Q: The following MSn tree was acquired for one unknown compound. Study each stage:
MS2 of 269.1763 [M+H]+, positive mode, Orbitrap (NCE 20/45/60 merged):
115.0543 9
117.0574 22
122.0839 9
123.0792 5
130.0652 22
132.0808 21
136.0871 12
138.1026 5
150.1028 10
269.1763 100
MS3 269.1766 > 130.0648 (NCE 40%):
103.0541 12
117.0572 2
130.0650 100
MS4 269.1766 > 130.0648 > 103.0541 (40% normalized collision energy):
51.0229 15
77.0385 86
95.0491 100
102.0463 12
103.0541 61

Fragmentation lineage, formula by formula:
C16H21N4+ -(C7H13N3)-> C9H8N+ -(CHN)-> C8H7+
formula	C16H20N4
smiles	CC(C)c1cc(N2CCCC2c2cccnc2)ncn1
